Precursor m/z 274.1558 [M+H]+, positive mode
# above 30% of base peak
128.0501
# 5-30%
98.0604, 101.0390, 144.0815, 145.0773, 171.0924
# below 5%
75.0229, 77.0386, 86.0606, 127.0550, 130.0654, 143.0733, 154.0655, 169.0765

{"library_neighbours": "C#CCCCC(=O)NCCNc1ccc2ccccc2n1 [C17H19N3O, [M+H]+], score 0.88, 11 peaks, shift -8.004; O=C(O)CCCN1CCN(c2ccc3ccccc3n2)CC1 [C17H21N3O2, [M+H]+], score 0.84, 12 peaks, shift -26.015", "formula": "C15H19N3O2", "fragments": "171.0924 C11H11N2+, 128.0501 C9H6N+, 98.0604 C5H8NO+", "smiles": "COCCC(=O)NCCNc1ccc2ccccc2n1", "instrument": "Bruker timsTOF Pro 2", "collision_energy": "60 eV", "ccs": "163.7"}
